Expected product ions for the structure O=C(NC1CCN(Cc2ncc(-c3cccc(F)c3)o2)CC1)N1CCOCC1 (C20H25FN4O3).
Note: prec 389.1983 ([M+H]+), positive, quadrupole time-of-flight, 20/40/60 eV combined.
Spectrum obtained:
# peak_mz;RA;ion
302.1308;100;C16H17FN3O2+
139.0871;54;C7H11N2O+
176.0512;46;C10H7FNO+
121.0452;38;
114.0552;22;C5H8NO2+
183.1135;20;
389.1991;6;C20H26FN4O3+
226.1552;5;C11H20N3O2+
88.0758;5;C4H10NO+
70.0290;5;C3H4NO+
101.0390;3;
